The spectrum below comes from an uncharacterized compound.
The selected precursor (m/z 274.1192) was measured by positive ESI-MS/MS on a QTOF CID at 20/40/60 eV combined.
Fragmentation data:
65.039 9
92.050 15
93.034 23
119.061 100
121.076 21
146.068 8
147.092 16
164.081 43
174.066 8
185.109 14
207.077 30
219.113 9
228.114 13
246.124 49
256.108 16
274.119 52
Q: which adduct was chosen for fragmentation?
[M+H]+
What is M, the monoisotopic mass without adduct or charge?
273.1113
Major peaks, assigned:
256.108 C14H14N3O2+; 246.124 C13H16N3O2+; 228.114 C13H14N3O+; 164.081 C8H10N3O+; 121.076 C7H9N2+; 119.061 C7H7N2+; 93.034 C6H5O+; 92.050 C6H6N+
Which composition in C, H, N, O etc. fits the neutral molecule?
C14H15N3O3
Which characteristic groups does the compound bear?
carboxylic acid, amide, pyrimidine
Name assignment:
rac-(1R,3S,4S)-3-(2-cyclopropylpyrimidine-4-amido)bicyclo[2.1.0]pentane-1-carboxylic acid
Inferred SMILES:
O=C(NC1CC2(C(=O)O)CC12)c1ccnc(C2CC2)n1
